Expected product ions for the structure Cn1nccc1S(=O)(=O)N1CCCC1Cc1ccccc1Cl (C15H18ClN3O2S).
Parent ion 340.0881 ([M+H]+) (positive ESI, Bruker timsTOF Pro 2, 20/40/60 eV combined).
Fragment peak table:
81.045 , 9 | 82.052 , 11 | 83.060 , 29 | 89.039 , 4 | 97.040 , 5 | 115.055 , 5 | 116.062 , 4 | 125.016 , 41 |
129.070 , 5 | 130.070 , 4 | 145.007 , 26 | 162.034 , 6 | 174.034 , 17 | 214.065 , 6 | 340.089 , 100
Collision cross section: 168.1
